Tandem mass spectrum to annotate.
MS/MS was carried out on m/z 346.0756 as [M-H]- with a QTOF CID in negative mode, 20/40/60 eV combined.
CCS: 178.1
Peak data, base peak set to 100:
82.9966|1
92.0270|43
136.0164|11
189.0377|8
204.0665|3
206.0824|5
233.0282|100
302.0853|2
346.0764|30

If [M-H]- is correct, the neutral compound is 346.0756 + 1.0073 = 347.0829 Da.
A 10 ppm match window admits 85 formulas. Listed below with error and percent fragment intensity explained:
C15H11F2N5O3 -0.3 ppm, 100%
C17H17NO5S +0.4 ppm, 100%
C10H17N7O3S2 -1.6 ppm, 100%
The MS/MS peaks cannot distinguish C17H17NO5S from C15H11F2N5O3. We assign C17H17NO5S (+0.4 ppm error, RDBE 10).
Fragment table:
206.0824 C11H12NO3-, loss of C6H4O2S
189.0377 C11H9OS-, loss of C6H7NO4
92.0270 C6H4O-, loss of C11H12NO4S
Parts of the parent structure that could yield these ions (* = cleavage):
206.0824 *Oc1cccc(C(=O)N2CCOCC2*)c1
189.0377 *c1cccc(OCc2cccs2)c1
92.0270 *Oc1cccc(*)c1
Candidate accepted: O=C(O)C1COCCN1C(=O)c1cccc(OCc2cccs2)c1, C17H17NO5S.
